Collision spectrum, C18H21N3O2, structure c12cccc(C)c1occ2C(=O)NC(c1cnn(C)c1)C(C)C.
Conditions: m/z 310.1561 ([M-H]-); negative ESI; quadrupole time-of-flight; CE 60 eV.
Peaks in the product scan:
mz,intensity
116.027,71
130.041,186
131.050,999
CCS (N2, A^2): 182.0
